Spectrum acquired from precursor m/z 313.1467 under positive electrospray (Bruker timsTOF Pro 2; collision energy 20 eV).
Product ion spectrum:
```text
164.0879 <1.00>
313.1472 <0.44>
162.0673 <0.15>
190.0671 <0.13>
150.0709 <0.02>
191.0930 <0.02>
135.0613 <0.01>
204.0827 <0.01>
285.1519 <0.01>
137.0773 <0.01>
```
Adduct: [M+H]+
Formula: C17H17FN4O
Smiles: c1(-c2cnn(C)c2)cc(CN2CCc3ccc(F)cc3C2)on1
Name: 7-fluoro-2-{[3-(1-methyl-1H-pyrazol-4-yl)-1,2-oxazol-5-yl]methyl}-1,2,3,4-tetrahydroisoquinoline
